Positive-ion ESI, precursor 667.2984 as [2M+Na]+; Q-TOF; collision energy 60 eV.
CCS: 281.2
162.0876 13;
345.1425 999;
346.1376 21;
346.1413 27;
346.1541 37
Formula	C17H18N6O
Groups	amide; pyrazole; pyrimidine
Smiles	Cc1cc(C(=O)Nc2cnn(-c3ncccn3)c2)c(C)n1C1CC1
Name	1-cyclopropyl-2,5-dimethyl-N-[1-(pyrimidin-2-yl)-1H-pyrazol-4-yl]-1H-pyrrole-3-carboxamide
